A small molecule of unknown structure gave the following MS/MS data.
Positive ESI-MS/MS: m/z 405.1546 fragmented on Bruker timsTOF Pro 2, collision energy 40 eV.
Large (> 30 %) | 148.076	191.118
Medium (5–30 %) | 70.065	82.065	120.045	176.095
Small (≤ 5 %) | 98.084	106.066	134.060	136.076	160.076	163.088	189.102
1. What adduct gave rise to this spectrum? [M+H]+
2. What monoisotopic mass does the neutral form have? 404.1460
3. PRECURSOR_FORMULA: C20H20F3N4O2+
4. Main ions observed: 191.118 C11H15N2O+, 120.045 C7H6NO+, 70.065 C4H8N+
5. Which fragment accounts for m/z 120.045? C7H6NO+
6. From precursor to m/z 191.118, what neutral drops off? C9H5F3N2O
7. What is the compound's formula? C20H19F3N4O2
8. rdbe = 12
9. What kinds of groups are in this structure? phenol, tertiary amine, aniline nitrogen, benzene ring, piperazine, trifluoromethyl
10. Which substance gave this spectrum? 2-[4-({3-[3-(trifluoromethyl)phenyl]-1,2,4-oxadiazol-5-yl}methyl)piperazin-1-yl]phenol
11. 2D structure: Oc1ccccc1N1CCN(Cc2nc(-c3cccc(C(F)(F)F)c3)no2)CC1
